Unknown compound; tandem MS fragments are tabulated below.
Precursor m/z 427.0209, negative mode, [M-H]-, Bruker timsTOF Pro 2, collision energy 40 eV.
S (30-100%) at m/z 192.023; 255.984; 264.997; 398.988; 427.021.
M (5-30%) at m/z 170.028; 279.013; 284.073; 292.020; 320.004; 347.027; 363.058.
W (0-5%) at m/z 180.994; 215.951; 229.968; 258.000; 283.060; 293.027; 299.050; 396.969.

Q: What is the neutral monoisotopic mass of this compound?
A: 428.0267
Q: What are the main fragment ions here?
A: 398.988 C15H12ClN2O5S2-; 347.027 C16H12ClN2O3S-; 255.984 C10H7ClNO3S-; 192.023 C10H7ClNO-; 170.028 C7H8NO2S-
Q: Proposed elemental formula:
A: C17H17ClN2O5S2
Q: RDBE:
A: 10
Q: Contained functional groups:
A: amide; aniline nitrogen; sulfonamide; benzene ring; aryl chloride
Q: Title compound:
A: 3-(azetidine-1-carbonyl)-4-chloro-N-(4-methanesulfonylphenyl)benzene-1-sulfonamide
Q: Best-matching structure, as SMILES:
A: O=S(C)(=O)c1ccc(NS(=O)(=O)c2ccc(Cl)c(C(=O)N3CCC3)c2)cc1
